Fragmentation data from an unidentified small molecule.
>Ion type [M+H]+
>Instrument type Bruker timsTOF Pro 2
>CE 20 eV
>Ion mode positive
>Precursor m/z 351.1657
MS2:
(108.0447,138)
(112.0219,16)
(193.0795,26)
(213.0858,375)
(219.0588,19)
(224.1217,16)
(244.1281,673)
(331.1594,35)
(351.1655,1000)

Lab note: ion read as [M+H]+, so M = 351.1657 - 1.0073 = 350.1584 Da.
55 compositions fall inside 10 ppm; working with C17H23FN4OS (+2.2 ppm; RDBE 8).
Fragment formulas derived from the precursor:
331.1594 C17H23N4OS+, loss of hydrogen fluoride (FH)
244.1281 C11H19FN3S+, loss of C6H5NO
213.0858 C10H14FN2S+, loss of C7H10N2O
108.0447 C6H6NO+, loss of C11H18FN3S
The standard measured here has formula C17H23FN4OS and structure Cc1nc(CN2CC(F)CC2CN(C)C(=O)c2cc[nH]c2C)cs1.
